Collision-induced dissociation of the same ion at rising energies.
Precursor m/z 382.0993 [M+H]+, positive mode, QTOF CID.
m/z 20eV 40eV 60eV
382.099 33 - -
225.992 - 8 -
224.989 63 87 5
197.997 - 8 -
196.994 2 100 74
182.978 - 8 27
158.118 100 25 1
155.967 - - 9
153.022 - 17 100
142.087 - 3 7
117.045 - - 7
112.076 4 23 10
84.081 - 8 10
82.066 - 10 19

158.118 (C8H16NO2+) is most intense at low collision energy but is overtaken by 153.022 (C7H6ClN2+) at high collision energy.
Question: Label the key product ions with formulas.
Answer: 224.989 C9H6ClN2OS+, 196.994 C8H6ClN2S+, 182.978 C7H4ClN2S+, 158.118 C8H16NO2+, 153.022 C7H6ClN2+, 112.076 C6H10NO+, 82.066 C5H8N+
Question: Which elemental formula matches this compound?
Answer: C17H20ClN3O3S
Question: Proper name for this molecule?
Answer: ethyl 1-{2-[(6-chloro-1H-1,3-benzodiazol-2-yl)sulfanyl]acetyl}piperidine-4-carboxylate
Question: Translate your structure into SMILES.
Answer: CCOC(=O)C1CCN(C(=O)CSc2nc3ccc(Cl)cc3[nH]2)CC1
